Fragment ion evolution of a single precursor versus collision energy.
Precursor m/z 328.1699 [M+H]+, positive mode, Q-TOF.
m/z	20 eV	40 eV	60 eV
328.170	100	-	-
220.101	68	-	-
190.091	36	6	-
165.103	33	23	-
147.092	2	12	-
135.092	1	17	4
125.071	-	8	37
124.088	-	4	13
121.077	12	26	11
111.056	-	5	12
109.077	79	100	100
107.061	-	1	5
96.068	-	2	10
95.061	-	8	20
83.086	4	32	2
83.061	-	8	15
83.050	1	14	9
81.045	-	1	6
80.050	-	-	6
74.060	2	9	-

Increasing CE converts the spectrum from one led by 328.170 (C15H26N3O3S+) to one led by 109.077 (C6H9N2+).
Fragments: 220.101 C9H18NO3S+, 190.091 C8H16NO2S+, 165.103 C9H13N2O+, 147.092 C9H11N2+, 135.092 C8H11N2+, 125.071 C6H9N2O+, 124.088 C6H10N3+, 121.077 C7H9N2+
Formula: C15H25N3O3S
Smiles: Cn1nccc1C1CC(NS(=O)(=O)CC2CCCC2)CCO1
